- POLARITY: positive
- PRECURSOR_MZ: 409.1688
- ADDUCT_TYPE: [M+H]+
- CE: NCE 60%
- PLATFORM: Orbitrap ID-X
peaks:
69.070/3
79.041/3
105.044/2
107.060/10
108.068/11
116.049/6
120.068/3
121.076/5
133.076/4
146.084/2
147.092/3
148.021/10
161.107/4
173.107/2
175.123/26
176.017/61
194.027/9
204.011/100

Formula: C22H24N4O2S. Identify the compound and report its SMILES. c1ccc(Oc2nccs2)cc1C(=O)N(C)CC1CCN(c2ccncc2)CC1.
